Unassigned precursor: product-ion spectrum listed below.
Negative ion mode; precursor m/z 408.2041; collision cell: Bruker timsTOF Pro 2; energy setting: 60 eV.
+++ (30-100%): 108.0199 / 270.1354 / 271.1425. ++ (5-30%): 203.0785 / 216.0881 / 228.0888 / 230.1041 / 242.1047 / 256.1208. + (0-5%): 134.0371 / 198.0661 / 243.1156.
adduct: [M+HCOO]-
neutral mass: 363.2059
precursor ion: C22H26N5O3-
fragments: 270.1354 C14H16N5O-; 256.1208 C13H14N5O-; 242.1047 C12H12N5O-; 230.1041 C11H12N5O-; 228.0888 C11H10N5O-; 216.0881 C10H10N5O-; 108.0199 C4H2N3O-
formula: C21H25N5O
rdbe: 12
groups: amide, benzene ring, pyrazole
smiles: Cn1cc(C(=O)Nc2cnn(Cc3ccccc3)c2)c(C2CCCCC2)n1
name: N-(1-benzyl-1H-pyrazol-4-yl)-3-cyclohexyl-1-methyl-1H-pyrazole-4-carboxamide
